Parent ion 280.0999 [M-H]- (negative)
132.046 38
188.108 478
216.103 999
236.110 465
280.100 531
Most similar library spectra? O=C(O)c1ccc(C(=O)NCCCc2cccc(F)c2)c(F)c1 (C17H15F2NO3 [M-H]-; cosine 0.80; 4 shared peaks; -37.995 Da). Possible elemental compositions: C7H16FN7O2S (+0.5 ppm), C14H16FNO4 (+3.0 ppm), C10H15N7OS (+4.6 ppm); 25 CHNOPSFCl formulas within 10 ppm. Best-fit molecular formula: C14H16FNO4. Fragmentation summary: 236.110 C13H15FNO2-, 216.103 C13H14NO2-, 188.108 C12H14NO-, 132.046 C8H6NO-. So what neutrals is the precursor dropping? CO2 (carbon dioxide) to 236.110. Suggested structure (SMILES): O=C(CC1CCCCO1)Nc1ccc(C(=O)O)cc1F. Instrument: Bruker timsTOF Pro 2. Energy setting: 20 eV. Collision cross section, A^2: 173.7.
